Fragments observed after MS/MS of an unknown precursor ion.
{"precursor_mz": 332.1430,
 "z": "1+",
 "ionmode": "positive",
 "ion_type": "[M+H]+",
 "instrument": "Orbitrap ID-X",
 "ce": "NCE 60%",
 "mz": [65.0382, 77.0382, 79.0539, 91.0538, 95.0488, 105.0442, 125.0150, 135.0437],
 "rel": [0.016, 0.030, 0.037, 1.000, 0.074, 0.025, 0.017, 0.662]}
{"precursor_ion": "C17H22N3O2S+", "fragments": "135.0437 C8H7O2+, 95.0488 C6H7O+, 91.0538 C7H7+, 79.0539 C6H7+, 77.0382 C6H5+", "formula": "C17H21N3O2S", "rdbe": "9", "groups": "amide, methoxy, benzene ring, piperidine", "smiles": "CCc1nnc(C2CCN(C(=O)c3ccccc3OC)CC2)s1"}
